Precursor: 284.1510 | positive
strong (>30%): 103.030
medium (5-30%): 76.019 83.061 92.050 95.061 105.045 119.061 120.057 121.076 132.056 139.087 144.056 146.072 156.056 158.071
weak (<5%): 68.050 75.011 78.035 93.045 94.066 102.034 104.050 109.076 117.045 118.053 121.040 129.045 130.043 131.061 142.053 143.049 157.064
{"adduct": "[M+H]+", "formula": "C15H17N5O", "precursor_ion": "C15H18N5O+", "fragments": "146.072 C8H8N3+; 144.056 C8H6N3+; 139.087 C7H11N2O+; 120.057 C6H6N3+; 119.061 C7H7N2+; 103.030 C6H3N2+; 95.061 C5H7N2+; 76.019 C5H2N+", "groups": "nitrile; pyridine; morpholine; pyrazole", "smiles": "Cc1cnn(CC2CN(c3cc(C#N)ccn3)CCO2)c1", "instrument": "Bruker timsTOF Pro 2", "collision_energy": "60 eV", "ccs": "166.1"}
